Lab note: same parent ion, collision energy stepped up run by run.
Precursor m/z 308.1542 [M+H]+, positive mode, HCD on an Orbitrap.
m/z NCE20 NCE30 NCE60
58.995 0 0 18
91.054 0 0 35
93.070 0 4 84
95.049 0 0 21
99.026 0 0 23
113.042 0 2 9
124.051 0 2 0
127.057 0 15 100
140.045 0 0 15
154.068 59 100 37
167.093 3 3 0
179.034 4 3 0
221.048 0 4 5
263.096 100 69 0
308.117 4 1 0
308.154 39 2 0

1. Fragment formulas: 263.096 C12H15N4OS+, 154.068 C8H12NS+
2. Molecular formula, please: C14H21N5OS
3. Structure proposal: CN(C)C(=O)c1cn[nH]c1NCc1ncc(C(C)(C)C)s1
